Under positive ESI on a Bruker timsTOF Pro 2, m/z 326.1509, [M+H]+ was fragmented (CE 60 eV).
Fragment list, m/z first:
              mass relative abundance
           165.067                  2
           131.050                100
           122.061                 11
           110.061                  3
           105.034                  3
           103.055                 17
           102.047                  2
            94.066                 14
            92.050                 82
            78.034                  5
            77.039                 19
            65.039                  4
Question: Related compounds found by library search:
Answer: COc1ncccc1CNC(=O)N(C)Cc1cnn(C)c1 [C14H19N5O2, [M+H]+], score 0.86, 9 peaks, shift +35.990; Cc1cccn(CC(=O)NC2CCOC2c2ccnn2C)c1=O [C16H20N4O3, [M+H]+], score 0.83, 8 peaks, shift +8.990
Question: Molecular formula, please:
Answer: C18H19N3O3
Question: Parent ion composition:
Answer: C18H20N3O3+
Question: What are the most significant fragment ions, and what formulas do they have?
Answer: 131.050 C9H7O+; 122.061 C7H8NO+; 105.034 C7H5O+; 103.055 C8H7+; 94.066 C6H8N+; 92.050 C6H6N+; 78.034 C5H4N+; 77.039 C6H5+
Question: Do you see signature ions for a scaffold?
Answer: 77.039 = phenyl
Question: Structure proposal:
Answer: COc1ncccc1CNC(=O)N(C)Cc1cc2ccccc2o1
Question: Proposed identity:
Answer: 3-[(1-benzofuran-2-yl)methyl]-1-[(2-methoxypyridin-3-yl)methyl]-3-methylurea
